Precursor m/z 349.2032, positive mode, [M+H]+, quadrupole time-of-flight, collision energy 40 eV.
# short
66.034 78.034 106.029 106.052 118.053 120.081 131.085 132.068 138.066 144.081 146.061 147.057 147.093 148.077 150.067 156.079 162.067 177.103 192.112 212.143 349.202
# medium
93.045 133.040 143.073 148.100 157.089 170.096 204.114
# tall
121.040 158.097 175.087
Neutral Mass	348.1950
Precursor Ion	C21H25N4O+
Fragments	204.114 C11H14N3O+, 175.087 C10H11N2O+, 158.097 C11H12N+, 133.040 C7H5N2O+, 121.040 C6H5N2O+
Formula	C21H24N4O
Rdbe	12
Groups	amide; aniline nitrogen; benzene ring; pyridine; indole
Smiles	C1(CNc2ccc(C(=O)NCCc3c[nH]c4ccc(C)cc34)cn2)CC1
Name	6-[(cyclopropylmethyl)amino]-N-[2-(5-methyl-1H-indol-3-yl)ethyl]pyridine-3-carboxamide
